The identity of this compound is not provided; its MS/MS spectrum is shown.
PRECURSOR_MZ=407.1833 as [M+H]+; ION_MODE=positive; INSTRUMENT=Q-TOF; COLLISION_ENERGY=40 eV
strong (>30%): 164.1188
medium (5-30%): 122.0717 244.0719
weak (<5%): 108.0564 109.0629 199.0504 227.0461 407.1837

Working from [M+H]+: M = 407.1833 - 1.0073 = 406.1760 Da.
formula_candidates=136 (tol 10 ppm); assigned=C21H22N6O3; error=+1.7 ppm; rdbe=14
Fragment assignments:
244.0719 C12H10N3O3+, loss of C9H13N3
164.1188 C9H14N3+, loss of C12H9N3O3
122.0717 C6H8N3+, loss of C15H15N3O3
Structure: Cc1noc2nc(-c3ccco3)cc(C(=O)NCCc3nnc4n3CCCCC4)c12 (C21H22N6O3).
